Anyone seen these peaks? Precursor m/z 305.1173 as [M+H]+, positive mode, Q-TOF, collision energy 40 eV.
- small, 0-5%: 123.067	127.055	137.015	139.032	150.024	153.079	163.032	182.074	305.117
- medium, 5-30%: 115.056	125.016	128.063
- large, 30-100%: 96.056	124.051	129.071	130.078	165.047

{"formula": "C15H17ClN4O", "smiles": "Cc1n[nH]c(CC(=O)N2CCCC2c2ccccc2Cl)n1"}
